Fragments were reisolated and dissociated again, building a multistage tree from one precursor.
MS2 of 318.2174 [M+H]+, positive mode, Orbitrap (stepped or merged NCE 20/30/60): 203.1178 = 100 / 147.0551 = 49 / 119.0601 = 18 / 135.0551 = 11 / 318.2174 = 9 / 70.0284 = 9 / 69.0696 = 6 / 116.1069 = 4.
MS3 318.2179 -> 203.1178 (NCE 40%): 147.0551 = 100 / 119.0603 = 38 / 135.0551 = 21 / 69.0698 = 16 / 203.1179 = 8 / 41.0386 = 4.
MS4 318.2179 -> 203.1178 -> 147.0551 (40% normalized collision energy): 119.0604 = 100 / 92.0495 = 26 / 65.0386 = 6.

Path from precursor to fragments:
C18H28N3O2+ -(C6H13NO)-> C12H15N2O+ -(C4H8)-> C8H7N2O+
Question: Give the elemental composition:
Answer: C18H27N3O2
Question: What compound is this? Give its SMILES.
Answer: CC1COCCN(C(=O)Nc2ccccc2N2CCCCC2)C1
